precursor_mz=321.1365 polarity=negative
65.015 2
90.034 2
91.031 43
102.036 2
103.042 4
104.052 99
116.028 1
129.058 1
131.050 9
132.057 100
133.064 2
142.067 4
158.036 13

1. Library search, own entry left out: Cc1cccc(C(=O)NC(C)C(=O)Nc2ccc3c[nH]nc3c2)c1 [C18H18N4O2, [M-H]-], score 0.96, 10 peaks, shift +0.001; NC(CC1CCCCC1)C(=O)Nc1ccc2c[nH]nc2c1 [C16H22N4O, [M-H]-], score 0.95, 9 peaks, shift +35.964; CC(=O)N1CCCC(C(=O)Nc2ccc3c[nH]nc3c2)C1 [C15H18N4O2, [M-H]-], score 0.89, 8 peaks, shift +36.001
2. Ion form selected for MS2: [M-H]-
3. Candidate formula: C18H18N4O2
4. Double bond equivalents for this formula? 12
5. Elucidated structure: Cc1cccc(C)c1C(=O)NCC(=O)Nc1ccc2c[nH]nc2c1
6. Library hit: 2-[(2,6-dimethylphenyl)formamido]-N-(2H-indazol-6-yl)acetamide
7. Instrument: Bruker timsTOF Pro 2
8. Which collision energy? 60 eV
9. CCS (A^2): 184.9
